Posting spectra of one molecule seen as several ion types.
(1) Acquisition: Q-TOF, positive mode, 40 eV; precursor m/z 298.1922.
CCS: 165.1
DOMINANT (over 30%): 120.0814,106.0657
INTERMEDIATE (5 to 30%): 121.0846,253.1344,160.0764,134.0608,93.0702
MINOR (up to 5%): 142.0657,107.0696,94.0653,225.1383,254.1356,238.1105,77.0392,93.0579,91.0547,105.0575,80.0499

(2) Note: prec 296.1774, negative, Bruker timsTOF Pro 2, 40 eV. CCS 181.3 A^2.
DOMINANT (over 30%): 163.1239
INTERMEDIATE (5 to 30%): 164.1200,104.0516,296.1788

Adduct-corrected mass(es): 297.1849 from 298.1922 as [M+H]+, 297.1847 from 296.1774 as [M-H]-.
Molecular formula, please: C18H23N3O. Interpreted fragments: from the [M-H]- precursor, 163.1239 C10H15N2-; 104.0516 C7H6N-. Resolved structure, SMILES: Cc1ccc(CN(C)C)cc1NC(=O)CCc1ccncc1. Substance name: N-{5-[(dimethylamino)methyl]-2-methylphenyl}-3-(pyridin-4-yl)propanamide.
